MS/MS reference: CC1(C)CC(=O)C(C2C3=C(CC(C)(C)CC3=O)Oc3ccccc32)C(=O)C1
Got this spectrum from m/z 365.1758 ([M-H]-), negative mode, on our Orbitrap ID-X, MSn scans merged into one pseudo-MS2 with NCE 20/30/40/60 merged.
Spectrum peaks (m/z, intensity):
strong (>30%): 139.0763 [C8H11O2-]
medium (5-30%): 365.1743 [C23H25O4-] 57.0344 [C3H5O-] 97.0658 [C6H9O-] 81.0345 [C5H5O-] 41.0031 [C2HO-]
weak (<5%): 123.0451 [C7H7O2-]
